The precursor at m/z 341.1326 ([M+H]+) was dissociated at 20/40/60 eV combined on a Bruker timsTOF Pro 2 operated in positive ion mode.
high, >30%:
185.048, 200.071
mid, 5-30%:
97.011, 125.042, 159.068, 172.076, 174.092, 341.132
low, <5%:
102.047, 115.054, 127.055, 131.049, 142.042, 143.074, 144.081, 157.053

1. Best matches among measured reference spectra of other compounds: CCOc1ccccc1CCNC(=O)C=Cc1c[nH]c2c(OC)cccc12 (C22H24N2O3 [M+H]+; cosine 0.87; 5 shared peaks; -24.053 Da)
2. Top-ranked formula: C19H20N2O2S
3. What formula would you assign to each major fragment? 200.071 C12H10NO2+; 185.048 C11H7NO2+; 174.092 C11H12NO+; 172.076 C11H10NO+; 159.068 C10H9NO+; 144.081 C10H10N+; 125.042 C7H9S+; 97.011 C5H5S+
4. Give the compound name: 4-(2-methoxyphenyl)-N-[1-(thiophen-3-yl)propan-2-yl]-1H-pyrrole-3-carboxamide
5. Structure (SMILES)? COc1ccccc1-c1c[nH]cc1C(=O)NC(C)Cc1ccsc1
